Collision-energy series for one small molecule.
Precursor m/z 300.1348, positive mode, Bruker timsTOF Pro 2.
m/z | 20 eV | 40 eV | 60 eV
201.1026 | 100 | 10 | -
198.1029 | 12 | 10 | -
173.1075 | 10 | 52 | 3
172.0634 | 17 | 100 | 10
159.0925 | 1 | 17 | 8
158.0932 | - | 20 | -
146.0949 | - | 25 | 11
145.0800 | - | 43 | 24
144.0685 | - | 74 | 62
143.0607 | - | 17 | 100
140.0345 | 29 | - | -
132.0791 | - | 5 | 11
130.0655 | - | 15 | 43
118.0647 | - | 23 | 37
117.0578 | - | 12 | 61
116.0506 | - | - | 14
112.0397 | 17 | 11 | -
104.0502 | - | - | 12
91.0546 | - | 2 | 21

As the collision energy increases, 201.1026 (C12H13N2O+) gives way to 143.0607 (C9H7N2+) as the dominant ion.
adduct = [M+H]+
fragments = 201.1026 C12H13N2O+, 173.1075 C11H13N2+, 172.0634 C10H8N2O+, 159.0925 C10H11N2+, 144.0685 C9H8N2+, 143.0607 C9H7N2+, 140.0345 C6H6NO3+, 130.0655 C9H8N+
formula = C16H17N3O3
smiles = CCn1ccc2cc(NC(=O)COc3cc(C)on3)ccc21
